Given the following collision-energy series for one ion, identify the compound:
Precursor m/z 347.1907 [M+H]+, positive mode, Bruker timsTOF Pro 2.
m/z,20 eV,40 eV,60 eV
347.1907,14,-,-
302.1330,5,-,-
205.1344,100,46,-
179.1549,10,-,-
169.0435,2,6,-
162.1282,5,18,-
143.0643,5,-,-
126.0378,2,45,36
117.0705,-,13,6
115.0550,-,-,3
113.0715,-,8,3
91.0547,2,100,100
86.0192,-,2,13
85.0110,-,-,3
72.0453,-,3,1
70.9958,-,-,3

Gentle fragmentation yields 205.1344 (C12H17N2O+) as the main ion, while stronger fragmentation makes 91.0547 (C7H7+) the main ion.
FRAGMENTS: 205.1344 C12H17N2O+; 179.1549 C11H19N2+; 162.1282 C11H16N+; 126.0378 C6H8NS+; 117.0705 C9H9+; 91.0547 C7H7+
FORMULA: C18H26N4OS
SMILES: Cc1nc(CNC(=O)NCC(Cc2ccccc2)N(C)C)sc1C
